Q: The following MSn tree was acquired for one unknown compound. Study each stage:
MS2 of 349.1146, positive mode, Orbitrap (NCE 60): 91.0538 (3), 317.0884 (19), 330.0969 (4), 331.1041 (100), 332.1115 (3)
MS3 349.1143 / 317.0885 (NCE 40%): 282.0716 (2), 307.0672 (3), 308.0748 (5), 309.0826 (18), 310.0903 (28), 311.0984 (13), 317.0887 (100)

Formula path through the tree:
C21H15F2N2O+, minus CH4O gives C20H11F2N2+
ADDUCT: [M+H]+
FORMULA: C21H14F2N2O
SMILES: Cc1ccccc1-c1c2nccc(-c3ccc(F)cc3F)c2cc[n+]1[O-]
NAME: p38 MAPK-IN-1
